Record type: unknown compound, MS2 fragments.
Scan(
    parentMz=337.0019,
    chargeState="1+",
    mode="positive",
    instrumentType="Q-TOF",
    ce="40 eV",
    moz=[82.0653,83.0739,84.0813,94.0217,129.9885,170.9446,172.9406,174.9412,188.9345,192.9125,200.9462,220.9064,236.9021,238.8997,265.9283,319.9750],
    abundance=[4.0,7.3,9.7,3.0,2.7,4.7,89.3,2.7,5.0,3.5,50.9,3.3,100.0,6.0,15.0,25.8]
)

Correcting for [M+H]+, the parent compound comes out at 337.0019 - 1.0073 = 335.9946 Da.
Allowing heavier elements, C11H14BrFN2O2S fits at +0.8 ppm (RDBE 5).
So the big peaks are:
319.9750 C11H12BrFNO2S+, loss of ammonia (H3N)
265.9283 C7H6BrFNO2S+, loss of C4H9N
236.9021 C6H3BrFO2S+, loss of C5H12N2
220.9064 C6H3BrFOS+, loss of C5H12N2O
192.9125 C5H3BrFS+, loss of C6H12N2O2
172.9406 C6H3BrF+, loss of C5H12N2O2S
84.0813 C5H10N+, loss of C6H5BrFNO2S
83.0739 C5H9N+, loss of C6H6BrFNO2S
82.0653 C5H8N+, loss of C6H7BrFNO2S
Structural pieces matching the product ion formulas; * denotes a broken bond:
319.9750 *CC1CCCN1S(=O)(=O)c1cc(Br)ccc1F
265.9283 *CN(*)S(=O)(=O)c1cc(Br)ccc1F
236.9021 *S(=O)(=O)c1cc(Br)ccc1F
172.9406 *c1cc(Br)ccc1F
The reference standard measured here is 1-[1-(5-bromo-2-fluorobenzenesulfonyl)pyrrolidin-2-yl]methanamine, C11H14BrFN2O2S, NCC1CCCN1S(=O)(=O)c1cc(Br)ccc1F.
